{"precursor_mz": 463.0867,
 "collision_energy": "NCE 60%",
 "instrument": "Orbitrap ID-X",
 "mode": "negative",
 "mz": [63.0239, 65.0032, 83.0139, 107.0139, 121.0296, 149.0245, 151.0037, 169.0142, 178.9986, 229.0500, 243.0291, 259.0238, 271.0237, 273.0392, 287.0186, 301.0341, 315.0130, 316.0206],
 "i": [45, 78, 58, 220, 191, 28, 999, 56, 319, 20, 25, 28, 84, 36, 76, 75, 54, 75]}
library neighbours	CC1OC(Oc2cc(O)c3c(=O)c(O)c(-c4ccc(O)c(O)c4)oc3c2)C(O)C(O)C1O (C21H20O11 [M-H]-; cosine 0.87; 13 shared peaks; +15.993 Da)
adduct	[M-H]-
candidate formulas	C23H22F2O4S2 (+2.6 ppm), C21H20O12 (-3.2 ppm), C26H13FN4O4 (+4.1 ppm); 204 CHNOPSFCl formulas within 5 ppm
formula	C21H20O12
neutral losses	C6H10O5 (an anhydrohexose) to 301.0341
class	Flavonoids / Flavonoid glycosides
np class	Shikimates and Phenylpropanoids; Flavonoids; Flavonols
smiles	C(O)C1OC(Oc2cc(-c3oc4cc(O)cc(O)c4c(=O)c3O)ccc2O)C(O)C(O)C1O
name	quercetin-3'-glucoside
reported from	Gossypium hirsutum, Gossypium arboreum
